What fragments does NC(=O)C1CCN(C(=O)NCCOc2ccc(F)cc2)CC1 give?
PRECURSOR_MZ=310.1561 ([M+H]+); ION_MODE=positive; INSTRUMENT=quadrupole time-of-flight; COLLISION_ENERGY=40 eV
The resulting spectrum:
**over 30%** 84.081 [C5H10N+], 112.076 [C6H10NO+]
**5 to 30%** 67.054 [C5H7+], 69.070 [C5H9+], 94.066, 110.061 [C6H8NO+], 127.087 [C6H11N2O+], 155.082 [C7H11N2O2+]
**up to 5%** 73.040 [C2H5N2O+], 139.055 [C8H8FO+], 153.102 [C8H13N2O+], 198.125
